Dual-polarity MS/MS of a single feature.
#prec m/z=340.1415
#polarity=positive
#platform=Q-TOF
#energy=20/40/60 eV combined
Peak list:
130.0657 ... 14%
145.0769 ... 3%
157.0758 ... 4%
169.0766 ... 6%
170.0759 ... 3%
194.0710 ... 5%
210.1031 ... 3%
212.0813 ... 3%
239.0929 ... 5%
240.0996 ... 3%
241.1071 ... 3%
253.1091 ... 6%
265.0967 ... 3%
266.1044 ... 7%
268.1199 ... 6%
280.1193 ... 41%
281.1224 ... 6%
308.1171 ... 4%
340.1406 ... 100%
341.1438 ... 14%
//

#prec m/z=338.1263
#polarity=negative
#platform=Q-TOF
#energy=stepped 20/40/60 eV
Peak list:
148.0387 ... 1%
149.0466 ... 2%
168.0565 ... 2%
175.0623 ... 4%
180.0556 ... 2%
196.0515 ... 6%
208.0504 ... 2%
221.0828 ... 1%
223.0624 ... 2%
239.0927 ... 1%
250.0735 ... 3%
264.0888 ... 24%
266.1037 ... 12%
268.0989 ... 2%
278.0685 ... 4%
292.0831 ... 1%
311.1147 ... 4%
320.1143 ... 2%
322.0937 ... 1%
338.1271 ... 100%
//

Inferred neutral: 339.1342 from 340.1415 as [M+H]+, 339.1336 from 338.1263 as [M-H]-
Empirical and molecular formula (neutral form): C17H17N5O3. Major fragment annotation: from the [M+H]+ precursor, 280.1193 C15H14N5O+; 268.1199 C14H14N5O+; 266.1044 C14H12N5O+; 253.1091 C14H13N4O+; 130.0657 C9H8N+. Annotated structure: c1ccc2c(c1Nc1ncnc3onc(C)c13)CCN2C(=O)COC.
